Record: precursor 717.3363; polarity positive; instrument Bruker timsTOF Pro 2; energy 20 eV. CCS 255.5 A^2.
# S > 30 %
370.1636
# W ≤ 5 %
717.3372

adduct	[2M+Na]+
neutral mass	347.1733
formula	C19H25NO5
precursor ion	C38H50N2NaO10+
fragments	370.1636 C19H25NNaO5+
